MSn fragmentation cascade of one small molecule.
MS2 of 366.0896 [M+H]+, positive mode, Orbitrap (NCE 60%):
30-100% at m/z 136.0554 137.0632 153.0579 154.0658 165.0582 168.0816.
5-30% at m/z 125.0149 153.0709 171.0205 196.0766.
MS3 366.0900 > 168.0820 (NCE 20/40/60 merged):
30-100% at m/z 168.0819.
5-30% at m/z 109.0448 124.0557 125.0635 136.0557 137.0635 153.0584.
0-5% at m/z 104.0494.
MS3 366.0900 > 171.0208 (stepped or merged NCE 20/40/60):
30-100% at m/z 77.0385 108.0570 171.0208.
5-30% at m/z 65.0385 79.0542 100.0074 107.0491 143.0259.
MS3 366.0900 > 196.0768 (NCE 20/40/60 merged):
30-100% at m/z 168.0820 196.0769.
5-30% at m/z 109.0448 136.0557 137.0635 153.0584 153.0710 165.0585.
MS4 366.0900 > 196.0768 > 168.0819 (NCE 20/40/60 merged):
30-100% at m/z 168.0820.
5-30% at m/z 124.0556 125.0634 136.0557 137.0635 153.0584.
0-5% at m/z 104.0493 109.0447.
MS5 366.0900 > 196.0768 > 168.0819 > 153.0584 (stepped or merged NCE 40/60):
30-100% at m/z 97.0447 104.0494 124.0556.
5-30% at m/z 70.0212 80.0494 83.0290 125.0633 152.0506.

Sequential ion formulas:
C18H18ClFNO4+ -(C9H7ClO3)-> C9H11FNO+
C18H18ClFNO4+ -(C10H10FNO2)-> C8H8ClO2+
C18H18ClFNO4+ -(C8H7ClO2)-> C10H11FNO2+ -(CO)-> C9H11FNO+ -(CH3)-> C8H8FNO+
{"formula": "C18H17ClFNO4", "smiles": "COc1ccc(N2Cc3cc(Cl)cc(OC)c3OC(C)C2=O)cc1F"}
